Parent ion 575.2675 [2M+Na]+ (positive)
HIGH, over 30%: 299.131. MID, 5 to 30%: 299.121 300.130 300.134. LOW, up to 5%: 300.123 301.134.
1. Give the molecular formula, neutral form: C14H17FN4O
2. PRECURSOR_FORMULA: C28H34F2N8NaO2+
3. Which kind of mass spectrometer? Bruker timsTOF Pro 2
4. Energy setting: 20 eV
5. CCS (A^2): 245.5
